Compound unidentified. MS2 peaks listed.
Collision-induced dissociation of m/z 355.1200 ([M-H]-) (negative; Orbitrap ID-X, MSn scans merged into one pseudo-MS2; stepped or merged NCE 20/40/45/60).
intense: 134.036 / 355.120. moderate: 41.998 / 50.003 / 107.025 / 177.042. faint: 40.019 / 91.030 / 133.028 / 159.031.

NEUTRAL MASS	356.1273
PRECURSOR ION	C21H15N4O2-
DIAGNOSTIC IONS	41.998 = cyanate
FORMULA	C21H16N4O2
SMILES	O=C(c1ccc2[nH]c(=O)[nH]c2n1)N1Cc2ccccc2-c2ccccc2C1
